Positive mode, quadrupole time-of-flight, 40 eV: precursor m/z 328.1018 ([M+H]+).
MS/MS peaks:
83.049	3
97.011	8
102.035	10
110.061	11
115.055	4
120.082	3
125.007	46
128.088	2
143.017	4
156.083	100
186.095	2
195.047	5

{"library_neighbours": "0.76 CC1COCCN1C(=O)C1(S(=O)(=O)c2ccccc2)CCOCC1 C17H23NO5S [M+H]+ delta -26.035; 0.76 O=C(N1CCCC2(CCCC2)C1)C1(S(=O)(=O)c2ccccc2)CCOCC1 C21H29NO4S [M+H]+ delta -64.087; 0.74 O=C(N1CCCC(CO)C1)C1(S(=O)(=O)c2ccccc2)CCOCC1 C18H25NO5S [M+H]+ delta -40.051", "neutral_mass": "327.0941", "candidate_formulas": "C15H18FNO4S (+1.4 ppm), C11H17N7OS2 (+2.8 ppm), C14H21Cl2F2NO (-7.0 ppm), C15H19ClFN3S (-8.3 ppm); 61 CHNOPSFCl formulas within 10 ppm", "formula": "C15H18FNO4S", "fragments": "195.047 C10H11O2S+; 156.083 C8H11FNO+; 102.035 C4H5FNO+", "groups": "amide; sulfone; benzene ring", "smiles": "O=C(N1CC(F)C1)C1(S(=O)(=O)c2ccccc2)CCOCC1"}
